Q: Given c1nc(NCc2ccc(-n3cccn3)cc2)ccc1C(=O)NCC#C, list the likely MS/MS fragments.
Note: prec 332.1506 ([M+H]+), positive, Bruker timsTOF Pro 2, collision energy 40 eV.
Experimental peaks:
```
	103.054: 3
	127.055: 4
	128.062: 7
	130.066: 10
	157.077: 100 = C10H9N2+
```
Ion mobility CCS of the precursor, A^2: 189.1
